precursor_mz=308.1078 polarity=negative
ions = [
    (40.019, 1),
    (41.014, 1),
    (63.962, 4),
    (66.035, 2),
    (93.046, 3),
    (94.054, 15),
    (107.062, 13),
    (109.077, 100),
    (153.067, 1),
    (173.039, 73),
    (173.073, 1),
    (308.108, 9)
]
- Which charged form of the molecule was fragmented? [M-H]-
- Determine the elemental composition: C14H19N3O3S
- Identify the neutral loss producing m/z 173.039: C8H9NO
- Structural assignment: CCc1ccc(O)c(NS(=O)(=O)c2c(C)nn(C)c2C)c1
- MS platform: Orbitrap ID-X, MSn scans merged into one pseudo-MS2
- Which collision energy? NCE 20/30/40/60 merged
